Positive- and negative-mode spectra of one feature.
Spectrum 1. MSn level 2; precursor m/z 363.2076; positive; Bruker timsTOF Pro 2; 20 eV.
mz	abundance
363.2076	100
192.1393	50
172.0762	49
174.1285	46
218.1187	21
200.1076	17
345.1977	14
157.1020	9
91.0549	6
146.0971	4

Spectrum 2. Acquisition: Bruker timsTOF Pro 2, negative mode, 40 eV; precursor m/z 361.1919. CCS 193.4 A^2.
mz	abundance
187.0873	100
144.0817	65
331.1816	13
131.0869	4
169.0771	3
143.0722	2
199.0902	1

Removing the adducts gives 362.2003 from 363.2076 as [M+H]+, 362.1992 from 361.1919 as [M-H]-.
formula	C23H26N2O2
fragments	from the [M-H]- precursor, 331.1816 C22H23N2O-, 187.0873 C11H11N2O-, 144.0817 C10H10N-, 131.0869 C10H11-
smiles	[nH]1c(C(=O)N2CCCC(CO)(c3ccccc3)C2)cc2c(C)cc(C)cc12
